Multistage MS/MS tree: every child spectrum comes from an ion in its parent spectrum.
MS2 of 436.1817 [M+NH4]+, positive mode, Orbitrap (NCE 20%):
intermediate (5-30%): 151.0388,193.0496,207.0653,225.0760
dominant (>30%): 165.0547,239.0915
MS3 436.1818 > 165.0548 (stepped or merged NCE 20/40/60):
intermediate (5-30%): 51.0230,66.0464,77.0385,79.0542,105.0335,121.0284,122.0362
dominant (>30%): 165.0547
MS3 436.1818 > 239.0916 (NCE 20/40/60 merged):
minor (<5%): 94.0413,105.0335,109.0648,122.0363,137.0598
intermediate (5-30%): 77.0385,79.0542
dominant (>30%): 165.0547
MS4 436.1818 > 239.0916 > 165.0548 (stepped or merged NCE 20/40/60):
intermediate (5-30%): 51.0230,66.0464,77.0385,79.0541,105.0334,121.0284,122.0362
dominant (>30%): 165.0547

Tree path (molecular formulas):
C18H30NO11+ -(C9H21NO8)-> C9H9O3+
C18H30NO11+ -(C6H15NO6)-> C12H15O5+ -(C3H6O2)-> C9H9O3+
FORMULA	C18H26O11
CLASS	Prenol lipids / Terpene glycosides
SMILES	CC=C1C(OC2OC(CO)C(O)C(O)C2O)OC=C(C(=O)OC)C1CC(=O)OC
NAME	oleoside dimethyl ester
REPORTED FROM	Fraxinus excelsior, Ligustrum lucidum, Olea europaea, among others
